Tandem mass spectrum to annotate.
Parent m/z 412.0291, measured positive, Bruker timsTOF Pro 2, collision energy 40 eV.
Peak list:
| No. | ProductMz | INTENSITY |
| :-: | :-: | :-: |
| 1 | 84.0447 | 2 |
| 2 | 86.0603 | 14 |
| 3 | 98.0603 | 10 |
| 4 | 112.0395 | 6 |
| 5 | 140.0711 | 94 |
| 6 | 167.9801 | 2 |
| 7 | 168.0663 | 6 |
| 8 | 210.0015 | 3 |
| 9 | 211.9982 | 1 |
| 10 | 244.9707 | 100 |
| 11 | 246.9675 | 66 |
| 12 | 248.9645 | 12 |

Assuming [M+H]+, subtracting the adduct gives 412.0291 - 1.0073 = 411.0218 Da for the neutral.
Mass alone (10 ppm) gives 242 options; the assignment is C17H15Cl2N3O3S, error +1.7 ppm, RDBE 11.
Assign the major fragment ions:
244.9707 C9H7Cl2N2S+, loss of C8H9NO3
168.0663 C8H10NO3+, loss of C9H6Cl2N2S
140.0711 C7H10NO2+, loss of C10H6Cl2N2OS
112.0395 C5H6NO2+, loss of C12H10Cl2N2OS
98.0603 C5H8NO+, loss of C12H8Cl2N2O2S
86.0603 C4H8NO+, loss of C13H8Cl2N2O2S
Spectrum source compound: O=C(CCCN1C(=O)CCC1=O)Nc1nc(-c2cc(Cl)ccc2Cl)cs1, C17H15Cl2N3O3S.
